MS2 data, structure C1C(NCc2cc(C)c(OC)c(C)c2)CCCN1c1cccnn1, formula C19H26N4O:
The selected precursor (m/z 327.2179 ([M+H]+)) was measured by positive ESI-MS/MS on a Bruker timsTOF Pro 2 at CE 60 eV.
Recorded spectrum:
BEGIN PEAKS
  (77.0391,16) [C6H5+]
  (79.0548,21) [C6H7+]
  (91.0547,46) [C7H7+]
  (103.0546,16) [C8H7+]
  (105.0704,67) [C8H9+]
  (106.0778,32) [C8H10+]
  (115.0546,3) [C9H7+]
  (117.0702,3) [C9H9+]
  (119.0859,6) [C9H11+]
  (133.0653,17) [C9H9O+]
  (134.0730,45) [C7H8N3+]
  (149.0964,100) [C10H13O+]
END PEAKS
CCS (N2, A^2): 181.1
